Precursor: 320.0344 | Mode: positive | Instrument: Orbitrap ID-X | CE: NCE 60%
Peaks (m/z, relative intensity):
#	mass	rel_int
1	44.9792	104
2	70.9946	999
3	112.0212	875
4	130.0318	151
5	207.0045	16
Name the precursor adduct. [M+H]+
From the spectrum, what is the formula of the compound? C14H13N3S3
Deduced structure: Cc1nc(CSc2ncnc3sc4c(c23)CCC4)cs1
